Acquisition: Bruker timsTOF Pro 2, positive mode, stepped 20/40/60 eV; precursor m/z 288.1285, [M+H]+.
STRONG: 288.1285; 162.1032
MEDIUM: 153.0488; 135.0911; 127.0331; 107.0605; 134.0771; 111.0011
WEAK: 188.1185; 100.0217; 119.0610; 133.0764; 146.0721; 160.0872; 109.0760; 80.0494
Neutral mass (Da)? 287.1205. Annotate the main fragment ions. 162.1032 C9H12N3+; 153.0488 C7H9N2S+; 127.0331 C5H7N2S+. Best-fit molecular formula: C14H17N5S. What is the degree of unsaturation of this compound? 9. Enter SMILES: c12c(ncnc1N1CCN(c3nccs3)CC1)CCC2.
